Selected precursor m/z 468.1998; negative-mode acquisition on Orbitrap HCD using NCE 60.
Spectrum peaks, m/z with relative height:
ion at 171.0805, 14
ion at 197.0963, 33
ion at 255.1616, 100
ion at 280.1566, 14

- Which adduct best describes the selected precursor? [M+Cl]-
- Possible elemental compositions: C19H30F3N5O3 (+0.7 ppm), C25H31N5S (+0.9 ppm), C22H32FN5OS (-1.8 ppm), C19H38F3NO2S2 (+1.8 ppm), C19H33F2N5O2S (-4.4 ppm); 47 CHNOPSFCl formulas within 5 ppm
- State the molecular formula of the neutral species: C25H31N5S
- What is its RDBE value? 13
- SMILES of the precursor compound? Cc1cccc(CCNC(=S)Nc2ccc3nc(N4CCN(C)CC4)cc(C)c3c2)c1
- Title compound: 3-[4-METHYL-2-(4-METHYLPIPERAZIN-1-YL)QUINOLIN-6-YL]-1-[2-(3-METHYLPHENYL)ETHYL]THIOUREA
